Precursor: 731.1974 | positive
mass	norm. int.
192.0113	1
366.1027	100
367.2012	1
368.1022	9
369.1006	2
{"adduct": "[2M+H]+", "formula": "C18H15N5O2S", "smiles": "Cc1ccc(-c2nc(C(=O)Nc3cccc(-c4nncn4C)c3)cs2)o1", "name": "N-[3-(4-methyl-4H-1,2,4-triazol-3-yl)phenyl]-2-(5-methylfuran-2-yl)-1,3-thiazole-4-carboxamide", "instrument": "Bruker timsTOF Pro 2", "collision_energy": "40 eV", "ccs": "264.4"}
